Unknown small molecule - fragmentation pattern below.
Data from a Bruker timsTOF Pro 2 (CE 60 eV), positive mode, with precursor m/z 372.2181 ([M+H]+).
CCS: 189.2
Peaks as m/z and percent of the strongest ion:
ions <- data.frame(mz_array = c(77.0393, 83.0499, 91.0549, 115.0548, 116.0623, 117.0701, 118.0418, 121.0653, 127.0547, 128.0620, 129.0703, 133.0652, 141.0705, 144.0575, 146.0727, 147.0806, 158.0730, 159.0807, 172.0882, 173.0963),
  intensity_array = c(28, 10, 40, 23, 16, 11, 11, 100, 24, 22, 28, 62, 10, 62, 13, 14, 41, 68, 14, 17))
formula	C22H29NO4
groups	amide, methoxy, benzene ring, morpholine
smiles	COc1ccc(C2(C(=O)N3CCOC4(CCOC4)C3)CC3(CCC3)C2)cc1
name	9-[2-(4-methoxyphenyl)spiro[3.3]heptane-2-carbonyl]-2,6-dioxa-9-azaspiro[4.5]decane
